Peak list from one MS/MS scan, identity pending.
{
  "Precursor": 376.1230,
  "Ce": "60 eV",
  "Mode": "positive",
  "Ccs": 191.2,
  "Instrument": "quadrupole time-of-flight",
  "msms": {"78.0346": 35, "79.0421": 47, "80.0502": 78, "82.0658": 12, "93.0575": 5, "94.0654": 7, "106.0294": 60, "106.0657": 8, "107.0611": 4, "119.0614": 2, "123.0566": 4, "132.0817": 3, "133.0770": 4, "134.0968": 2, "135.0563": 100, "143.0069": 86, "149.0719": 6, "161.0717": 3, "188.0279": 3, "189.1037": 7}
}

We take [M+H]+, so the intact neutral weighs 376.1230 - 1.0073 = 375.1157 Da.
Elemental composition C19H19ClFN3O2 (+2.0 ppm, RDBE 11), picked from 103 formulas within 10 ppm.
Top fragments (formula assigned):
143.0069 C7H5ClF+, loss of C12H15N3O2
94.0654 C6H8N+, loss of C13H12ClFN2O2
93.0575 C6H7N+, loss of C13H13ClFN2O2
82.0658 C5H8N+, loss of C14H12ClFN2O2
79.0421 C5H5N+, loss of C14H15ClFN2O2
Proposed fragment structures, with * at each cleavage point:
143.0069 *Cc1c(F)cccc1Cl
82.0658 *C1CCN(*)CC1
79.0421 *c1ccncc1
These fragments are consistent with 2-(2-chloro-6-fluorophenyl)-N-[1-(pyridine-4-carbonyl)piperidin-4-yl]acetamide, C19H19ClFN3O2 (O=C(Cc1c(F)cccc1Cl)NC1CCN(C(=O)c2ccncc2)CC1).
Isomers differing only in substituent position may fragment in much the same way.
